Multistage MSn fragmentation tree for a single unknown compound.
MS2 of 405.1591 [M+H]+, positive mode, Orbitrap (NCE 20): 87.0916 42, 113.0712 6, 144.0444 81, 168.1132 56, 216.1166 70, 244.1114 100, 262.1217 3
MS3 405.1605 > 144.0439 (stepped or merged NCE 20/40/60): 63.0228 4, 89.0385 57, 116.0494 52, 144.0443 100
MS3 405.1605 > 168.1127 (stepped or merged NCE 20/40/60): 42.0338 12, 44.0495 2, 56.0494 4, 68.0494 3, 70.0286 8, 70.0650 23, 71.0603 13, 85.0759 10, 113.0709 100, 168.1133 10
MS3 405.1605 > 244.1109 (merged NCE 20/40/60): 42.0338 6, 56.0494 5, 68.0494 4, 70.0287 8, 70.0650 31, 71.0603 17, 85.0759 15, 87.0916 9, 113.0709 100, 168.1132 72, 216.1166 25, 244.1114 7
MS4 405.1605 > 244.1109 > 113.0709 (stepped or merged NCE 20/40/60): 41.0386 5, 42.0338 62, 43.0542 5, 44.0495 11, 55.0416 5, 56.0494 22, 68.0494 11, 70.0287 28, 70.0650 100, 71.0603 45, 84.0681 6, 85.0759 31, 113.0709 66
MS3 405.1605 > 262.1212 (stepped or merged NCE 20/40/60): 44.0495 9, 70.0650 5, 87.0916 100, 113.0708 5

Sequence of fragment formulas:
C19H25N4O4S+ -(C11H11NO3S)-> C8H14N3O+
C19H25N4O4S+ -(C9H7NO2)-> C10H18N3O2S+ -(C5H9NOS)-> C5H9N2O+
C19H25N4O4S+ -(C9H5NO)-> C10H20N3O3S+
Composition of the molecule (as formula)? C19H24N4O4S. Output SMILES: CSCCC(NC(=O)N1CCN(C(=O)c2c[nH]c3ccccc23)CC1)C(=O)O.
